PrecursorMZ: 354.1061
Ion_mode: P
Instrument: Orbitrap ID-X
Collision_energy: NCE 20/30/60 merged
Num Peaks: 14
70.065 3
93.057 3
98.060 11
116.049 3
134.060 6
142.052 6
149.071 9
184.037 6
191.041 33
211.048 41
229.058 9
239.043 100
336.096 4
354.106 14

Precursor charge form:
[M+H]+
Composition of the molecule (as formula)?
C16H14F3N3O3
Can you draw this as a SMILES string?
O=C(O)C1CCN(C(=O)c2cccc(-n3ccc(C(F)(F)F)n3)c2)C1
